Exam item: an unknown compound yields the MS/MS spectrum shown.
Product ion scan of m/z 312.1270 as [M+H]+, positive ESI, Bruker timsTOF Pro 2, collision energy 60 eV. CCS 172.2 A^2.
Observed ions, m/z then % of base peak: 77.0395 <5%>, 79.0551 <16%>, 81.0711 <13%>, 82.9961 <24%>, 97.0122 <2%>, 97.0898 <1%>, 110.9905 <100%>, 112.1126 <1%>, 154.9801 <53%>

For [M+H]+ the neutral molecule weighs 312.1270 - 1.0073 = 311.1197.
formula_candidates=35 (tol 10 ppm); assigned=C15H21NO4S; error=+1.9 ppm; rdbe=6
Main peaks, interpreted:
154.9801 C6H3O3S+, loss of C9H19NO
110.9905 C5H3OS+, loss of C10H19NO3
82.9961 C4H3S+, loss of C11H19NO4
81.0711 C6H9+, loss of C9H13NO4S
79.0551 C6H7+, loss of C9H15NO4S
Confirmed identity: 5-[(3-ethoxy-2,2-dimethylcyclobutyl)(methyl)carbamoyl]thiophene-2-carboxylic acid, C15H21NO4S, CCOC1CC(N(C)C(=O)c2ccc(C(=O)O)s2)C1(C)C
